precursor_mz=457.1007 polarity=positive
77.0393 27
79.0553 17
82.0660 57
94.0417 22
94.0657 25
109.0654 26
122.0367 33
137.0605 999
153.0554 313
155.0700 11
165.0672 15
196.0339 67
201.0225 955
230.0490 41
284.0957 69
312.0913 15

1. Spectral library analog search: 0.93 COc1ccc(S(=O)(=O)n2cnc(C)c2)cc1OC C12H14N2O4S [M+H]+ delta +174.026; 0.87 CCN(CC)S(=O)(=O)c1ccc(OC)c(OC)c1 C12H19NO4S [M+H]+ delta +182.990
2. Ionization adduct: [M+H]+
3. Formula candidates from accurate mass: C21H17F5N2O2S (+0.7 ppm), C20H22ClFN2O5S (+2.7 ppm), C25H12N8S (+6.3 ppm); 381 CHNOPSFCl formulas within 10 ppm
4. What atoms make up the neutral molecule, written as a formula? C20H22ClFN2O5S
5. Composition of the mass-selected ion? C20H23ClFN2O5S+
6. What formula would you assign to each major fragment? 196.0339 C10H8ClFN+; 82.0660 C5H8N+
7. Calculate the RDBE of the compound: 10
8. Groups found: amide, methoxy, sulfonamide, benzene ring, piperidine, aryl fluoride, aryl chloride
9. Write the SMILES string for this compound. COc1ccc(S(=O)(=O)N2CCC(C(=O)Nc3cc(Cl)ccc3F)CC2)cc1OC
10. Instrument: Bruker timsTOF Pro 2
11. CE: 40 eV
12. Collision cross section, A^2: 201.1
